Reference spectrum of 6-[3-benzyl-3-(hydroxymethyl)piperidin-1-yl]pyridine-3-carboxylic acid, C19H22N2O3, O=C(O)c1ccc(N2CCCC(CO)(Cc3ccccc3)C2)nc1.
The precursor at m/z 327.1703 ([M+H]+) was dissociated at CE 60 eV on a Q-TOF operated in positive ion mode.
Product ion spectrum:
BEGIN PEAKS
77.0395,7 "C6H5+"
78.0348,9 "C5H4N+"
91.0550,100 "C7H7+"
105.0706,8 "C8H9+"
115.0547,15 "C9H7+"
117.0705,10 "C9H9+"
119.0613,7 "C7H7N2+"
122.0241,24 "C6H4NO2+"
123.0316,12 "C6H5NO2+"
128.0625,28 "C10H8+"
129.0695,16 "C10H9+"
133.0405,11 "C7H5N2O+"
151.0504,31 "C7H7N2O2+"
163.0514,20 "C8H7N2O2+"
165.0662,15 "C8H9N2O2+"
175.0508,9 "C9H7N2O2+"
177.0664,8 "C9H9N2O2+"
189.0660,29 "C10H9N2O2+"
203.0818,11 "C11H11N2O2+"
217.0974,10 "C12H13N2O2+"
END PEAKS
CCS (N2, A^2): 177.4
